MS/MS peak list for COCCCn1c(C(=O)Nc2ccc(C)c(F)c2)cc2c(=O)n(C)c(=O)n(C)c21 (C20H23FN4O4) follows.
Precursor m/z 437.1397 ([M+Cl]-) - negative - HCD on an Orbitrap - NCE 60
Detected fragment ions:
idx	Product m/z	INTENSITY	Annotation
1	329.1046	255
2	178.0613	1000	C8H8N3O2-
3	164.0872	35
4	163.0379	99
